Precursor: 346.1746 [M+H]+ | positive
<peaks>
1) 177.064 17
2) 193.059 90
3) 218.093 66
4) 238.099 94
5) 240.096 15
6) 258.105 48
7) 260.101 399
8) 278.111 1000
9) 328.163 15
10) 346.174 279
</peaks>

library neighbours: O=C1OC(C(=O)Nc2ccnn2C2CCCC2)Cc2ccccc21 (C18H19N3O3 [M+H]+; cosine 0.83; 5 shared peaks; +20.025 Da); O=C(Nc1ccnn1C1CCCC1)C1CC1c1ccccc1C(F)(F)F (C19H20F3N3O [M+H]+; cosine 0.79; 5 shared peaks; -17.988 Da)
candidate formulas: C9H22F3N9S (+0.7 ppm), C12H28ClN3O6 (+1.9 ppm), C11H28N3O7P (+2.4 ppm), C16H22F3N3O2 (+2.6 ppm), C16H28NO5P (-9.2 ppm); 47 CHNOPSFCl formulas within 10 ppm
formula: C16H22F3N3O2
fragments: 278.111 C11H15F3N3O2+; 260.101 C11H13F3N3O+; 238.099 C11H13FN3O2+; 218.093 C11H12N3O2+; 193.059 C7H8F3N2O+
smiles: O=C(Cn1cc(CCO)c(C(F)(F)F)n1)N(C1CCCC1)C1CC1
name: N-cyclopentyl-N-cyclopropyl-2-[4-(2-hydroxyethyl)-3-(trifluoromethyl)-1H-pyrazol-1-yl]acetamide
instrument: Bruker timsTOF Pro 2
collision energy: 20 eV
ccs: 181.8
